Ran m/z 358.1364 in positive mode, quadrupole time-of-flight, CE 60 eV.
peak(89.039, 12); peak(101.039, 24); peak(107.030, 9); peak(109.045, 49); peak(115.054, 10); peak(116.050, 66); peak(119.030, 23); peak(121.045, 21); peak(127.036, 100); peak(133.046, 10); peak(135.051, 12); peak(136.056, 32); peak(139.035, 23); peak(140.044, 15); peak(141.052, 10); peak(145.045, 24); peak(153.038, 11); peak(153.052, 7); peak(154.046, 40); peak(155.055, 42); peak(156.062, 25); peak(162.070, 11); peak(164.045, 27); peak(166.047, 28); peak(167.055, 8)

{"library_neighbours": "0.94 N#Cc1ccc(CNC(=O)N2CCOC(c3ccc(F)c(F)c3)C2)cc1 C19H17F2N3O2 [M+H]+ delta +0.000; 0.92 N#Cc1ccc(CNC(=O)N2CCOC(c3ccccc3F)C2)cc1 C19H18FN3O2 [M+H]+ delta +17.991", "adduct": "[M+H]+", "candidate_formulas": "C19H17F2N3O2 (+0.7 ppm), C22H16FN3O (+3.9 ppm), C18H22ClF2NO2 (-4.5 ppm), C14H20FN5O3S (+5.7 ppm); 75 CHNOPSFCl formulas within 10 ppm", "formula": "C19H17F2N3O2", "fragments": "166.047 C9H6F2N+; 156.062 C8H8F2N+; 155.055 C8H7F2N+; 154.046 C8H6F2N+; 145.045 C10H6F+; 136.056 C8H7FN+; 127.036 C7H5F2+; 101.039 C8H5+", "smiles": "N#Cc1cccc(CNC(=O)N2CCOC(c3ccc(F)c(F)c3)C2)c1", "name": "N-[(3-cyanophenyl)methyl]-2-(3,4-difluorophenyl)morpholine-4-carboxamide"}
